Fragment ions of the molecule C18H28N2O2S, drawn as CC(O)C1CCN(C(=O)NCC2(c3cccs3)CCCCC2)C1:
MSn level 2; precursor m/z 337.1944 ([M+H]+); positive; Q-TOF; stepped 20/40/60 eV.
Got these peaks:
abundant (above 30% of base peak) at m/z 98.097, 116.108, 142.087, 337.195.
less abundant (5-30%) at m/z 69.070, 81.070, 97.011, 99.081, 159.114, 171.113.
Ion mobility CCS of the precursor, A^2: 179.9
